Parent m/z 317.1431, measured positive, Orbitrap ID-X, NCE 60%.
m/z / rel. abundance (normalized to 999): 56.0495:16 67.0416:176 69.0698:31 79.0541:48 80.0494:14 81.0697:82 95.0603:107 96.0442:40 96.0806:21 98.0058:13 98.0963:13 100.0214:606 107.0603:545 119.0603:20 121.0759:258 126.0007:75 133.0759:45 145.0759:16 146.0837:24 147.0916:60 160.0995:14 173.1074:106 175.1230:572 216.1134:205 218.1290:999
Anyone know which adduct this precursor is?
[M+H]+
What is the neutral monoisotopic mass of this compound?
316.1358
Can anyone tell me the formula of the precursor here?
C16H21N4OS+
How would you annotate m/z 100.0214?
C4H6NS+
Neutral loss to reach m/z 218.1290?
C4H5NS
Formula:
C16H20N4OS
Suggested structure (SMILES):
O=C(NCC1CCN(c2ccccn2)CC1)Nc1cccs1
